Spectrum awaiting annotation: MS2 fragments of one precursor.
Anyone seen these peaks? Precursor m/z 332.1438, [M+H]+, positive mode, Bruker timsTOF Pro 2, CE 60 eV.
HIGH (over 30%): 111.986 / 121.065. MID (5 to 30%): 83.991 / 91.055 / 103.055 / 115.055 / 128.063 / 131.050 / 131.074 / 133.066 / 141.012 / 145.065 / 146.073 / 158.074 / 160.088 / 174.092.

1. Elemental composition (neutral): C17H21N3O2S
2. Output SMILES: COc1ccc(C2CC(C)N(C(=O)c3csc(CN)n3)C2)cc1
